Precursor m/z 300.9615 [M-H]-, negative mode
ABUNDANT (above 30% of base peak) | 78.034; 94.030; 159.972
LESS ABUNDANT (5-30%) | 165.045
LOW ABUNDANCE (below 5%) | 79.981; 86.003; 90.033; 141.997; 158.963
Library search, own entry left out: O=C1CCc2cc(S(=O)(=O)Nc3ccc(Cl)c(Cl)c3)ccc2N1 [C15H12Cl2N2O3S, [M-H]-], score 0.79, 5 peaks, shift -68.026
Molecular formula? C11H8Cl2N2O2S
Output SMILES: O=S(=O)(Nc1cccc(Cl)c1Cl)c1cccnc1
Instrument: Bruker timsTOF Pro 2
Energy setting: 60 eV
Collision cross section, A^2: 157.9
